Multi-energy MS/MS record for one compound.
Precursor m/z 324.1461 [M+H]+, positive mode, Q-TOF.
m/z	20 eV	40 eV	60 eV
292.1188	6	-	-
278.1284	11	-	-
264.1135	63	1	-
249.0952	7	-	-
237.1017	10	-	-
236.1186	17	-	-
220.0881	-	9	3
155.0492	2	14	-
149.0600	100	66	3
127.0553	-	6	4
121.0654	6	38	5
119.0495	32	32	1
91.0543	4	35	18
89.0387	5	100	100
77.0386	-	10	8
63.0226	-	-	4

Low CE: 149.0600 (C9H9O2+) most intense. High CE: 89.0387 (C7H5+) most intense.
Assigned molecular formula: C17H17N5O2. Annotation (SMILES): COCc1cccc(C(=O)Nc2ccc(C)c(-n3cnnn3)c2)c1.
